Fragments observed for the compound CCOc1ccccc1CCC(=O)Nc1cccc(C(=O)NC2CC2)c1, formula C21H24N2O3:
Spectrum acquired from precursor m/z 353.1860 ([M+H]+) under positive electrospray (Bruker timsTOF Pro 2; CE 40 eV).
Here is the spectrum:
Major [> 30 %] | 120.045 [C7H6NO+],148.076 [C9H10NO+],149.060 [C9H9O2+]
Moderate [5–30 %] | 91.055 [C7H7+],92.050 [C6H6N+],105.070 [C8H9+],107.050 [C7H7O+],120.081 [C8H10N+],121.065 [C8H9O+],133.065 [C9H9O+],135.081 [C9H11O+],169.065,197.090,198.091,212.107 [C14H14NO+]
Minor [≤ 5 %] | 252.102 [C16H14NO2+]
Collision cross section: 191.6
